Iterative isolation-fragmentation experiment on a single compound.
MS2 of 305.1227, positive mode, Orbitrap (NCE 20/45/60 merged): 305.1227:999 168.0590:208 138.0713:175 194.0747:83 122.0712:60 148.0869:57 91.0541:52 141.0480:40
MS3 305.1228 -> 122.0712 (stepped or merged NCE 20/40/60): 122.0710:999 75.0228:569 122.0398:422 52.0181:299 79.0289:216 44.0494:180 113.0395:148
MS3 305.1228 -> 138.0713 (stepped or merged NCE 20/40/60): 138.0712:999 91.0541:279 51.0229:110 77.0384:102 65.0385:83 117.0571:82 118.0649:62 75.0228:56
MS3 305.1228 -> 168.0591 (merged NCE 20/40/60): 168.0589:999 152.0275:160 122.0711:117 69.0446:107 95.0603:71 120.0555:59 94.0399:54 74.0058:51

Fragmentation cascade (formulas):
C15H18FN4S+ -(C9H10FNS)-> C6H8N3+
C15H18FN4S+ -(C7H9N3S)-> C8H9FN+
C15H18FN4S+ -(C8H8FN)-> C7H10N3S+
adduct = [M+H]+
formula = C15H17FN4S
smiles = CSc1nccc(N2CCN(c3ccccc3F)CC2)n1
